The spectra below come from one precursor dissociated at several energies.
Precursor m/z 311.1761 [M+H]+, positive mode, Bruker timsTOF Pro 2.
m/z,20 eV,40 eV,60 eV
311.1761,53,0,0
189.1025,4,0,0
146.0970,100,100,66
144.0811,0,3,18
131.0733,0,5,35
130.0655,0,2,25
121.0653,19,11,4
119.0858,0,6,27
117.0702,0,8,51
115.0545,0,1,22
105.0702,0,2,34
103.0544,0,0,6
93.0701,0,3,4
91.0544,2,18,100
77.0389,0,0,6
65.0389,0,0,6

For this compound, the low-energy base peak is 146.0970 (C10H12N+) and the high-energy base peak is 91.0544 (C7H7+).
Write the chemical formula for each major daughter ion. 146.0970 C10H12N+; 144.0811 C10H10N+; 131.0733 C9H9N+; 130.0655 C9H8N+; 121.0653 C8H9O+; 119.0858 C9H11+; 117.0702 C9H9+; 115.0545 C9H7+
What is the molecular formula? C19H22N2O2
Structure, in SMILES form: c1cccc2c1CN(CC(=O)NCc1ccccc1OC)CC2
